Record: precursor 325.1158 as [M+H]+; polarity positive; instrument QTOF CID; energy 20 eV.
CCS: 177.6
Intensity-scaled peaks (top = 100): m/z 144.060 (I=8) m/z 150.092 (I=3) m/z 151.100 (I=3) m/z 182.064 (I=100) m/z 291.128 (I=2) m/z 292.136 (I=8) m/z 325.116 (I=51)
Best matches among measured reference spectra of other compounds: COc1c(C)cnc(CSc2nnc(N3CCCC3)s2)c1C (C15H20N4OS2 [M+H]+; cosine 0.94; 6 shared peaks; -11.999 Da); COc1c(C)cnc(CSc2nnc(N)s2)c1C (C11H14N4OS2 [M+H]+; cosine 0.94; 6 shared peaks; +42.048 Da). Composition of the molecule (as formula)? C14H20N4OS2. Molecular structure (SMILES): CCCNc1nnc(SCc2ncc(C)c(OC)c2C)s1. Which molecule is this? 5-{[(4-methoxy-3,5-dimethylpyridin-2-yl)methyl]sulfanyl}-N-propyl-1,3,4-thiadiazol-2-amine.
